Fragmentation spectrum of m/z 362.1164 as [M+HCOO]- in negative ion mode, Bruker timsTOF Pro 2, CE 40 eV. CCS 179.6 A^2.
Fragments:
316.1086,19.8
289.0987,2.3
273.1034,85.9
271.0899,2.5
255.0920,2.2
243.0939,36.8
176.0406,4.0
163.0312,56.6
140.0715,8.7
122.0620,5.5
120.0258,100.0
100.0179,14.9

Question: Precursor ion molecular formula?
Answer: C17H17FN3O5-
Question: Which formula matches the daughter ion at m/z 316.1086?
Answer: C16H15FN3O3-
Question: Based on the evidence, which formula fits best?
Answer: C16H16FN3O3
Question: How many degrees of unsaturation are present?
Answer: 10
Question: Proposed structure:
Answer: N#Cc1cc(C(=O)N2CC3COCCC3(C(N)=O)C2)ccc1F
